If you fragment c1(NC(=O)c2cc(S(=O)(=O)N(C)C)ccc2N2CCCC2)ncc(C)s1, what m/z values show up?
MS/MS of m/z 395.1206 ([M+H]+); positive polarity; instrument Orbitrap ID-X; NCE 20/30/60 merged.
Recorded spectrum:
         m/e       I(rel)
    281.0961          100
    155.0730           70
    154.0652           28
    173.0839           18
    395.1212           14
    172.0759           12
    286.1017            3
